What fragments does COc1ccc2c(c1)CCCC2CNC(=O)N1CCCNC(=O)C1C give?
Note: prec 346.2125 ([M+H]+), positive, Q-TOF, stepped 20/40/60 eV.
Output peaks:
large, > 30 % at m/z 101.108 [C5H13N2+] / 127.087 [C6H11N2O+] / 129.103 [C6H13N2O+] / 175.112 [C12H15O+].
medium, 5–30 % at m/z 84.081 [C5H10N+] / 86.061 [C4H8NO+] / 121.065 [C8H9O+] / 145.066 [C10H9O+] / 146.073 / 147.080 [C10H11O+] / 160.089 / 318.219 [C18H28N3O2+] / 346.213 [C19H28N3O3+].
small, ≤ 5 % at m/z 91.055 [C7H7+] / 131.050 [C9H7O+] / 133.066 [C9H9O+] / 192.139 [C12H18NO+] / 218.119 [C13H16NO2+] / 275.176 [C16H23N2O2+].
